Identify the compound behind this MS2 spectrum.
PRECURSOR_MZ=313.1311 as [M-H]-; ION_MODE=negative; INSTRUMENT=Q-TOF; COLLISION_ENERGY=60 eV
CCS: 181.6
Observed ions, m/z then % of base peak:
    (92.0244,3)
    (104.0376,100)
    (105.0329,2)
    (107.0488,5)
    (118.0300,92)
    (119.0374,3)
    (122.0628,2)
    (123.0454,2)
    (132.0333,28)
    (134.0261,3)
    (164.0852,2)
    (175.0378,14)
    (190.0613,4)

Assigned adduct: [M-H]-. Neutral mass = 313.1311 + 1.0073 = 314.1384 Da.
How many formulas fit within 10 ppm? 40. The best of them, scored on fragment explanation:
C9H18N10OS -0.6 ppm, 100%
C16H18N4O3 +1.5 ppm, 100%
C13H19FN4O4 -2.1 ppm, 100%
C10H19N8O2P +4.8 ppm, 100%
Rather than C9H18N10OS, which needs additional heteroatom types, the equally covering C16H18N4O3 is selected (+1.5 ppm, RDBE 10).
Going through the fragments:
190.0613 C9H8N3O2-, loss of C7H9NO
132.0333 C7H4N2O-, loss of C9H13N2O2
119.0374 C5H3N4-, loss of C11H14O3
107.0488 C7H7O-, loss of C9H10N4O2
104.0376 C6H4N2-, loss of C10H13N2O3
Annotation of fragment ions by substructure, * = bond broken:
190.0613 *Nc1nc(-c2cccc(OC)c2)no1
107.0488 *c1cccc(OC)c1
Note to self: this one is COc1cccc(-c2noc(NC3CC(=O)N(C4CC4)C3)n2)c1, C16H18N4O3.
